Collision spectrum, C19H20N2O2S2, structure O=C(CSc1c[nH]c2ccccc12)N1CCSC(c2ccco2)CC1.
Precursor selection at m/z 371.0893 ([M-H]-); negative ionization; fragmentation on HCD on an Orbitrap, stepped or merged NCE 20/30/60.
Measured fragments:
tall, >30%:
147.014 [C8H5NS-]
medium, 5-30%:
160.021 [C9H6NS-], 188.016 [C10H6NOS-], 371.087 [C19H19N2O2S2-]
